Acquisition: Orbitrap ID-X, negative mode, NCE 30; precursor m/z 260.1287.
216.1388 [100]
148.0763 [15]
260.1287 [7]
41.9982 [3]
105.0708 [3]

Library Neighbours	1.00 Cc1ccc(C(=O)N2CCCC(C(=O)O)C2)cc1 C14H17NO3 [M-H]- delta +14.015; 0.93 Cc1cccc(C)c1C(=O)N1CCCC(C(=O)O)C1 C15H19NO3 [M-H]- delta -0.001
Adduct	[M-H]-
Neutral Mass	261.1365
Formula	C15H19NO3
Precursor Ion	C15H18NO3-
Diagnostic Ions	41.9982 = cyanate
Name	1-(3,5-dimethylbenzoyl)piperidine-3-carboxylic acid
Smiles	Cc1cc(C)cc(C(=O)N2CCCC(C(=O)O)C2)c1
